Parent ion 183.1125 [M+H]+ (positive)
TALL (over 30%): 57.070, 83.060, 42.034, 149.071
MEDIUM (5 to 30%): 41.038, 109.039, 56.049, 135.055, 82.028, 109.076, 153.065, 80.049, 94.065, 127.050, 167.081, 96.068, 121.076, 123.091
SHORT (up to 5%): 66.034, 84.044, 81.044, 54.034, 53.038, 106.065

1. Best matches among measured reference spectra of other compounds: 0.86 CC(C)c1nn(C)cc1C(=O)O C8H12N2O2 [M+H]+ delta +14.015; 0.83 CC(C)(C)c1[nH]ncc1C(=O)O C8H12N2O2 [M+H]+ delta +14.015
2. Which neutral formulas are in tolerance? C9H14N2O2 (-1.7 ppm), C4H15ClN6 (+3.0 ppm)
3. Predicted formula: C9H14N2O2
4. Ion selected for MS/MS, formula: C9H15N2O2+
5. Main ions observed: 153.065 C7H9N2O2+; 149.071 C8H9N2O+; 135.055 C7H7N2O+; 109.076 C6H9N2+; 109.039 C5H5N2O+; 83.060 C4H7N2+; 57.070 C4H9+; 41.038 C3H5+
6. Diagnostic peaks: 57.070 = butyl cation
7. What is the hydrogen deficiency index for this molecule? 4
8. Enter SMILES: Cn1cc(C(=O)O)c(C(C)(C)C)n1
9. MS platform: Orbitrap ID-X
10. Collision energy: 60% (normalized)
